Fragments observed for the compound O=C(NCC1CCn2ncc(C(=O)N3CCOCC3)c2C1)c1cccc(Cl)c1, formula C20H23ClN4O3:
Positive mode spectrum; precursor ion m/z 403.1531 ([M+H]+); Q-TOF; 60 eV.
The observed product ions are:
106.066:10 111.000:20 118.054:5 119.061:4 133.077:12 138.995:25 145.040:4 159.057:3 161.072:100 204.022:3 207.081:9 208.062:3 214.042:3 234.104:3 235.075:3 262.098:18 263.105:11 270.043:42 298.075:55 316.087:3
